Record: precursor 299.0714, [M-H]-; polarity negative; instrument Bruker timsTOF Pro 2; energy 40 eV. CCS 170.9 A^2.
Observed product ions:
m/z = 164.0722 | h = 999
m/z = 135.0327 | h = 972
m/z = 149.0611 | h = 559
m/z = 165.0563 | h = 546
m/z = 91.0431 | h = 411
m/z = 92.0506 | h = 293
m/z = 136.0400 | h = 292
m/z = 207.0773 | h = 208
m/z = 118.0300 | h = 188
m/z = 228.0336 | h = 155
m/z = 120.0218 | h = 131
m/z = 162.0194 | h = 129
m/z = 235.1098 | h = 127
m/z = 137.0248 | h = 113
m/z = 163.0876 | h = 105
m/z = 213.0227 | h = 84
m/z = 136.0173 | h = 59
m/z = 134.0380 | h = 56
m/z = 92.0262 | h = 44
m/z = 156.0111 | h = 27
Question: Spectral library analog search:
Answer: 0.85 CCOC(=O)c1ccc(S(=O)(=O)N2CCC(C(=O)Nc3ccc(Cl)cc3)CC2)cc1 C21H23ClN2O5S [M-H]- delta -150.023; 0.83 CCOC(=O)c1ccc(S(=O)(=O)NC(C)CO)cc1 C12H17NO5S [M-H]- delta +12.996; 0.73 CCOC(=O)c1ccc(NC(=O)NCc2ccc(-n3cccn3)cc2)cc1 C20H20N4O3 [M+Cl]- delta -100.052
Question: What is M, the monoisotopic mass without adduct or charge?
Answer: 300.0780
Question: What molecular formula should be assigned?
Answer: C12H16N2O5S
Question: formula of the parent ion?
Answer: C12H15N2O5S-
Question: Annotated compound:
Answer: ethyl 4-[(1-carbamoylethyl)sulfamoyl]benzoate
Question: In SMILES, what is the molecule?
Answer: CCOC(=O)c1ccc(S(=O)(=O)NC(C)C(N)=O)cc1
